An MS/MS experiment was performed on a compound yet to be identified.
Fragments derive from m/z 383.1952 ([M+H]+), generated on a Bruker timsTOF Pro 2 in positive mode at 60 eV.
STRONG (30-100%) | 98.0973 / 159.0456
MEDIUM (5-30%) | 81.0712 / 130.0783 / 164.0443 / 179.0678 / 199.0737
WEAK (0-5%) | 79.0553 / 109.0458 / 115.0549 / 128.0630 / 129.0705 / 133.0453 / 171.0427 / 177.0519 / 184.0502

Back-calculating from [M+H]+, 383.1952 - 1.0073 yields a neutral mass of 382.1879 Da.
Mass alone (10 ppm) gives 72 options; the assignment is C20H25F3N2O2, error +2.9 ppm, RDBE 8.
What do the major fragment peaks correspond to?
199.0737 C11H10F3+, loss of C9H16N2O2
98.0973 C6H12N+, loss of C14H14F3NO2
81.0712 C6H9+, loss of C14H17F3N2O2
The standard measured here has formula C20H25F3N2O2 and structure C1CC(CC(NC(C)=O)C(=O)NC2CC(c3ccc(C(F)(F)F)cc3)C2)C1.
